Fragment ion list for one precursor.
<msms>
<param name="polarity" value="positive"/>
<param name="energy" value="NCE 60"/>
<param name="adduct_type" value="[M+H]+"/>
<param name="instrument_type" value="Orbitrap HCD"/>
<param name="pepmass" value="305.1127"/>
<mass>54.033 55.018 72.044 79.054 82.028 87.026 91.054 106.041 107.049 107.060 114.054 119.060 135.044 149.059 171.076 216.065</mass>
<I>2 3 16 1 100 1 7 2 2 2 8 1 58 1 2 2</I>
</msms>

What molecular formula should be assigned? C15H16N2O5
Structure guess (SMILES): COC(=O)c1cc(C)ccc1Oc1cc(=O)n(C)c(=O)n1C
